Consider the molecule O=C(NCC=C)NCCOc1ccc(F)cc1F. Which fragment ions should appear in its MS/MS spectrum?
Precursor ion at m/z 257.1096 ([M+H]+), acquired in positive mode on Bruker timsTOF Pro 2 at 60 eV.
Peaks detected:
63.0225	7
83.0290	52
87.0551	8
89.0398	4
90.0407	4
99.0239	4
99.0543	4
101.0201	100
105.0338	4
107.0296	4
109.0450	84
113.0187	37
114.0275	46
119.0313	4
127.0352	44
129.0156	7
Collision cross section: 154.3
